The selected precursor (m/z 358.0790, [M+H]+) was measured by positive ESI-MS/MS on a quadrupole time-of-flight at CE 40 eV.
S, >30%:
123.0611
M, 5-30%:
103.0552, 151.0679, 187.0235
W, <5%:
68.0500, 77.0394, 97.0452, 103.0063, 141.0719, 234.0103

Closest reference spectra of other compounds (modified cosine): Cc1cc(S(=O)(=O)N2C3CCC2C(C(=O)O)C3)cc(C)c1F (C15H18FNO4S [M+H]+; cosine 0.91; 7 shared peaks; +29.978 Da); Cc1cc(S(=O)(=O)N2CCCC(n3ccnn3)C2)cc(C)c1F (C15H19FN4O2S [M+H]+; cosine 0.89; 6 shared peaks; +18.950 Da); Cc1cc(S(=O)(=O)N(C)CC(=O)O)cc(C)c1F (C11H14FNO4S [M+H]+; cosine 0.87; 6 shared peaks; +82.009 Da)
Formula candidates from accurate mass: C13H11ClF3N7 (+0.2 ppm), C16H15N5OS2 (-0.2 ppm), C15H17ClFN3O2S (+0.9 ppm), C15H14ClF2N3O3 (+7.1 ppm), C11H13FN7O4P (-9.4 ppm); 118 CHNOPSFCl formulas within 10 ppm
Predicted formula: C15H17ClFN3O2S
Main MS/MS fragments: 187.0235 C8H8FO2S+; 123.0611 C8H8F+
Inferred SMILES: Cc1cc(S(=O)(=O)N2CCC(n3cc(Cl)cn3)C2)cc(C)c1F
